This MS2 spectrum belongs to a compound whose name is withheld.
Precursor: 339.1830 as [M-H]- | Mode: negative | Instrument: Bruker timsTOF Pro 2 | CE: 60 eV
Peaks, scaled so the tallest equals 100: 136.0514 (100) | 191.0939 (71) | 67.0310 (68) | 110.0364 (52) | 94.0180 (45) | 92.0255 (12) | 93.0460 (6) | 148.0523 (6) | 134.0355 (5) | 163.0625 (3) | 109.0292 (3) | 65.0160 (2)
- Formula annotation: C19H24N4O2
- Which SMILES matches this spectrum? c1[nH]ncc1C(=O)NC1CCN(C(=O)C(CC)c2ccccc2)CC1
- Name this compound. N-[1-(2-phenylbutanoyl)piperidin-4-yl]-1H-pyrazole-4-carboxamide
